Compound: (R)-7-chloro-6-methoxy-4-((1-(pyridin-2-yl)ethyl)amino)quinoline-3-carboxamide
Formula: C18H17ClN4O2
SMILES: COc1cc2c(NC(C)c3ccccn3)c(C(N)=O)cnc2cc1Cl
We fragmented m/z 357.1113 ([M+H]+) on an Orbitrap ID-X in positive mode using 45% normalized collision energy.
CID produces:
major: 235.0266 [C11H8ClN2O2+], 106.0647 [C7H8N+]. moderate: 252.0531 [C11H11ClN3O2+], 322.0740 [C18H13ClN3O+]. minor: 192.0207 [C10H7ClNO+], 234.0425 [C11H9ClN3O+], 307.0505 [C17H10ClN3O+], 340.0843 [C18H15ClN3O2+].
